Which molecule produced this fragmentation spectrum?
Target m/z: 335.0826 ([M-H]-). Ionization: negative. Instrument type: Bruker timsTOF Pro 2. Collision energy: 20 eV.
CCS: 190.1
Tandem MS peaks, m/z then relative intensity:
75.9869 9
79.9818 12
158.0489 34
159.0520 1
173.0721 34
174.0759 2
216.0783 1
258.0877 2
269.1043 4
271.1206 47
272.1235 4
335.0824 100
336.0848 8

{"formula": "C14H16N4O4S", "groups": "amide, methoxy, sulfonamide, benzene ring, pyrazole", "smiles": "COc1ccc(-n2ccc(C(=O)N3CC(S(N)(=O)=O)C3)n2)cc1"}
